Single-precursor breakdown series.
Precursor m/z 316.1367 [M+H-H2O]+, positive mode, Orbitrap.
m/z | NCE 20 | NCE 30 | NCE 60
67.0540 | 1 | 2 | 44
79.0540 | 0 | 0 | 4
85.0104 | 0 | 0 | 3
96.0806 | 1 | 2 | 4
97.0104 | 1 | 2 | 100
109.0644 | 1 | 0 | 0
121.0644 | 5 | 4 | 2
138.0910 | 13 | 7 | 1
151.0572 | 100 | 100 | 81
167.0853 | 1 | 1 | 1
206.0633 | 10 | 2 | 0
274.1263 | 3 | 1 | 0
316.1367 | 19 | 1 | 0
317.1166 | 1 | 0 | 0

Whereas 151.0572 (C9H11S+) is the most intense fragment under gentle conditions, 97.0104 (C5H5S+) prevails under harsh ones.
- Key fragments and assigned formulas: 206.0633 C11H12NOS+, 151.0572 C9H11S+, 138.0910 C8H12NO+, 97.0104 C5H5S+, 67.0540 C5H7+
- what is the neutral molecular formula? C18H23NO3S
- Inferred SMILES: Cc1cc(C(O)CNC(=O)C2(c3cccs3)CCCC2)c(C)o1
